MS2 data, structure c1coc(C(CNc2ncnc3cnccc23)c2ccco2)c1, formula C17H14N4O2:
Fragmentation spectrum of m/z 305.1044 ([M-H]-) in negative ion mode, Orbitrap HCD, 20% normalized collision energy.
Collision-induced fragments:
119.0495 | 3; 145.0511 | 100; 147.0443 | 28; 158.0589 | 56; 190.0486 | 6; 305.1033 | 25.
